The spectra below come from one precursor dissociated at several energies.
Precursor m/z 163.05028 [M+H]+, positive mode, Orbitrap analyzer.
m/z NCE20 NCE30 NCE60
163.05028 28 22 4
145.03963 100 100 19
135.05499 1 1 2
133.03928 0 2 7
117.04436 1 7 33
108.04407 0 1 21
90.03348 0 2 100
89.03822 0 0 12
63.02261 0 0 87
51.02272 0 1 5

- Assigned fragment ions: 145.03963 C8H5N2O+; 117.04436 C7H5N2+
- Which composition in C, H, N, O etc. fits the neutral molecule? C8H6N2O2
- Structure, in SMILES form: O=C(O)c1ccc2cccnn12
- Any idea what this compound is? pyrrolo[1,2-b]pyridazine-7-carboxylic acid
